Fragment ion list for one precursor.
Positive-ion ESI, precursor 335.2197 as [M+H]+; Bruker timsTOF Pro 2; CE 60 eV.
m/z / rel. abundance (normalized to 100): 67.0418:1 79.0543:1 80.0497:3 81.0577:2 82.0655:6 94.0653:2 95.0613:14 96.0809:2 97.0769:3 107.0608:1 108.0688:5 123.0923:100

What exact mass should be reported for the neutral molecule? 334.2117. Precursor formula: C16H27N6O2+. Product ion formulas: 123.0923 C7H11N2+; 108.0688 C6H8N2+; 95.0613 C5H7N2+; 82.0655 C5H8N+; 80.0497 C5H6N+. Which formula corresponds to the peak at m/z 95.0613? C5H7N2+. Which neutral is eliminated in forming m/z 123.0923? C9H16N4O2. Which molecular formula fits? C16H26N6O2. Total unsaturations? 7. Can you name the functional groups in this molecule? methoxy; tertiary amine; pyrrolidine; pyrazole. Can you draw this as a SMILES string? CCc1nn(C)cc1CN1CC(OC)CC1c1n[nH]c(=O)n1CC.
